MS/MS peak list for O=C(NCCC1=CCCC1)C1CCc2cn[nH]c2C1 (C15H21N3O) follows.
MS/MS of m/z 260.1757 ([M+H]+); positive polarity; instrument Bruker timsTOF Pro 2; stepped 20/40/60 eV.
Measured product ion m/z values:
[77.0392, 4%] (C6H5+)|[80.0498, 3%] (C5H6N+)|[81.0453, 4%] (C4H5N2+)|[94.0659, 11%] (C6H8N+)|[95.0862, 15%] (C7H11+)|[104.0500, 2%] (C7H6N+)|[112.1128, 3%] (C7H14N+)|[121.0769, 100%] (C7H9N2+)|[149.0720, 30%] (C8H9N2O+)|[166.0985, 38%] (C8H12N3O+)|[178.0987, 19%] (C9H12N3O+)|[260.1766, 74%] (C15H22N3O+)
Ion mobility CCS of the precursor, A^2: 160.7
